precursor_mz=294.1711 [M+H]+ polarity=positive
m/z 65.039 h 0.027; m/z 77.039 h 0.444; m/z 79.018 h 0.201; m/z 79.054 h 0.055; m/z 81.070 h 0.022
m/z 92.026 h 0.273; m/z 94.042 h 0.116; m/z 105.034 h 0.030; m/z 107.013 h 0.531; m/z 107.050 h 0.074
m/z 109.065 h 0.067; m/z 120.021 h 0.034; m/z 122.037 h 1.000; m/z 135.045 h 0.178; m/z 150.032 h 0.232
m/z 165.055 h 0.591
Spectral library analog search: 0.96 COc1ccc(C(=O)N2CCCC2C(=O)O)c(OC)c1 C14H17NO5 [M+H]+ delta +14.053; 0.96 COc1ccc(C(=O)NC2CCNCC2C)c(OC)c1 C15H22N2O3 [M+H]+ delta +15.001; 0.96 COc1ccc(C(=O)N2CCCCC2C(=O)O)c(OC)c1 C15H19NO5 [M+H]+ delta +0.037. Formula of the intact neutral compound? C16H23NO4. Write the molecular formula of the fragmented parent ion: C16H24NO4+. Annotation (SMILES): COc1ccc(C(=O)NC2CCCCC2OC)c(OC)c1. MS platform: Bruker timsTOF Pro 2. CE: 60 eV. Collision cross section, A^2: 167.1.
